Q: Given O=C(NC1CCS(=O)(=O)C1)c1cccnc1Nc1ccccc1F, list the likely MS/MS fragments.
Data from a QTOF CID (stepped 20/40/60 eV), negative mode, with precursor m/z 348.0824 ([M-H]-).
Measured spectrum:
{"peak_mz": [348.083, 328.077, 264.115, 236.084, 230.074, 212.064, 210.068, 192.057, 185.052, 167.062, 165.047, 141.046, 117.046, 91.031, 78.987, 63.964],
 "ab": [100, 37, 9, 13, 69, 3, 78, 5, 3, 53, 3, 7, 3, 5, 10, 9]}
